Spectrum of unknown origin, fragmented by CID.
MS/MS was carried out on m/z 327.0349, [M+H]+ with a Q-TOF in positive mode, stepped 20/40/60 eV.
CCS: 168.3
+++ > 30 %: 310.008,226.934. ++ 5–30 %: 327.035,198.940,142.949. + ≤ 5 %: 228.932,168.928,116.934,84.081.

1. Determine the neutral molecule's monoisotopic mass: 326.0266
2. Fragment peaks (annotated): 310.008 C13H13BrNO3+; 226.934 C8H4BrO3+; 198.940 C7H4BrO2+; 142.949 C5H4Br+
3. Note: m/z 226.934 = C8H4BrO3+
4. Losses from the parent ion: H3N (ammonia) to 310.008
5. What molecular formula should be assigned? C13H15BrN2O3
6. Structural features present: amide, primary amine, benzene ring, piperidine, aryl bromide
7. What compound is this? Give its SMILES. NC1CCCN(C(=O)c2cc(Br)c3c(c2)OCO3)C1
8. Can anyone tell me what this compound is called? 1-(7-bromo-1,3-dioxaindane-5-carbonyl)piperidin-3-amine
